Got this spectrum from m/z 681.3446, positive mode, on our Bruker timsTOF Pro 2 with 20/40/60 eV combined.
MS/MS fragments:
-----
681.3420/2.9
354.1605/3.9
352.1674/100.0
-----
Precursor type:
[2M+Na]+
Neutral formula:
C15H27N3O3S
